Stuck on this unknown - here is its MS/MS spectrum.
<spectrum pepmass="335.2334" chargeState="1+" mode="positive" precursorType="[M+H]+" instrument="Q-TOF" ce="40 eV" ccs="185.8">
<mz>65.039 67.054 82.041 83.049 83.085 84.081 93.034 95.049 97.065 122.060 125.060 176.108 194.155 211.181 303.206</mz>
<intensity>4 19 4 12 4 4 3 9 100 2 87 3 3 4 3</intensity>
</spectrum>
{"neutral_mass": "334.2256", "diagnostic_ions": "84.081 = tetrahydropyridinium (piperidine type)", "formula": "C19H30N2O3", "rdbe": "6", "groups": "amide, methoxy, tertiary amine, piperidine, furan", "smiles": "COCc1ccc(CN2CCC(NC(=O)C3CCCCC3)CC2)o1"}
